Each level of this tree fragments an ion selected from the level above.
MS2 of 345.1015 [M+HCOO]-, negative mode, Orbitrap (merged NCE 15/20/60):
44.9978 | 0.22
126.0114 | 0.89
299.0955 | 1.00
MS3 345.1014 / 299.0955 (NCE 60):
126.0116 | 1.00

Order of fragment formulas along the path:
C18H18ClN2O3-, minus CH2O2 gives C17H16ClN2O-
Suggest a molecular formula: C17H17ClN2O
Putative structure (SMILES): O=C(Nc1ccc(Cl)cc1)NC1CCCc2ccccc21
